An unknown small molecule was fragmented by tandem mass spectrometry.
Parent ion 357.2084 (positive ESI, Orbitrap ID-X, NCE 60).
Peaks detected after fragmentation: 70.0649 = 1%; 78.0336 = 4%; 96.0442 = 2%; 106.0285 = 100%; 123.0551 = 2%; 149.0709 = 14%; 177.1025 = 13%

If [M+H]+ is correct, the neutral compound is 357.2084 - 1.0073 = 356.2011 Da.
Mass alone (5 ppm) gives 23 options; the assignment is C20H25FN4O, error -0.3 ppm, RDBE 10.
Consistent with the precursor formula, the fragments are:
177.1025 C10H13N2O+, loss of C10H13FN2
149.0709 C8H9N2O+, loss of C12H17FN2
106.0285 C6H4NO+, loss of C14H22FN3
78.0336 C5H4N+, loss of C15H22FN3O
Annotated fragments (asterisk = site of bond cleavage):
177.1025 *CCC(C)NC(=O)c1cccnc1
149.0709 *C(C)NC(=O)c1cccnc1
106.0285 *C(=O)c1cccnc1
78.0336 *c1cccnc1
Identified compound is Niaprazine; C20H25FN4O; CC(CCN1CCN(c2ccc(F)cc2)CC1)NC(=O)c1cccnc1
How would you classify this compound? Diazinanes / Piperazines
